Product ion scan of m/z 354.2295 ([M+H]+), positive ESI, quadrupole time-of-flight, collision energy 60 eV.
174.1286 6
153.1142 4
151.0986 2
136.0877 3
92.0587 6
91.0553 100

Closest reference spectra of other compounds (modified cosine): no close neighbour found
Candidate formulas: C12H29ClFN9 (+1.1 ppm), C20H27N5O (+1.9 ppm), C17H33F2NO2S (+6.3 ppm), C17H37ClNO2P (-8.0 ppm), C20H32FNOS (+9.5 ppm); 22 CHNOPSFCl formulas within 10 ppm
Formula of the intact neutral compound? C20H27N5O
Peak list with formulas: 174.1286 C12H16N+; 153.1142 C7H13N4+; 136.0877 C7H10N3+; 91.0553 C7H7+
Enter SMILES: O=C(C1CCCN(Cc2ccccc2)C1)N1CCC(c2nnc[nH]2)CC1
What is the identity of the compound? 1-(1-benzylpiperidine-3-carbonyl)-4-(4H-1,2,4-triazol-3-yl)piperidine
